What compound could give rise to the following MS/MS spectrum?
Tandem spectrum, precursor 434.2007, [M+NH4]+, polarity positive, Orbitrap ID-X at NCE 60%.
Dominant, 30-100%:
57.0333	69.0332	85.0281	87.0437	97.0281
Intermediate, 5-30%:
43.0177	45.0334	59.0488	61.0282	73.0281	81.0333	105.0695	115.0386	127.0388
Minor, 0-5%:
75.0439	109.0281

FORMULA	C19H28O10
CLASS	Carbohydrates and carbohydrate conjugates
NP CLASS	Shikimates and Phenylpropanoids / Phenylethanoids (C6-C2)
GROUPS	alcohol; glycoside; benzene ring
SMILES	OCC1(O)COC(OCC2OC(OCCc3ccccc3)C(O)C(O)C2O)C1O
NAME	Icariside D1
